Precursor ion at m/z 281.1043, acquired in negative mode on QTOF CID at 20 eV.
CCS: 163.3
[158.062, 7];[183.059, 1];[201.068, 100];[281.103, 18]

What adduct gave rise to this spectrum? [M-H]-. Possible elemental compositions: C15H14N4O2 (-0.4 ppm), C14H18O6 (+4.4 ppm), C15H19FO2S (+9.2 ppm); 27 CHNOPSFCl formulas within 10 ppm. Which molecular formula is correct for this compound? C15H14N4O2. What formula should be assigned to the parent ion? C15H13N4O2-. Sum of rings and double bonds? 11. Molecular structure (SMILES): Cc1c(C(=O)NCc2ncc[nH]2)c(O)nc2ccccc12.
